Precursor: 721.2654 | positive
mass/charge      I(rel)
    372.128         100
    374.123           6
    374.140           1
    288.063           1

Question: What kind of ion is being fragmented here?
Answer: [2M+Na]+
Question: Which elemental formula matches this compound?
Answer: C16H20FN5OS
Question: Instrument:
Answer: Bruker timsTOF Pro 2
Question: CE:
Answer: 20/40/60 eV combined
Question: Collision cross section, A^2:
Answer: 271.2
